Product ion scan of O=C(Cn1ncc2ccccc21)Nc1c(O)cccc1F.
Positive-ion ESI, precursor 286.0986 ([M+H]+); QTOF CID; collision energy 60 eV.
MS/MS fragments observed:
+++ over 30%:
131.0609,104.0504,77.0387
++ 5 to 30%:
103.0545
+ up to 5%:
129.0459,102.0472,102.0346
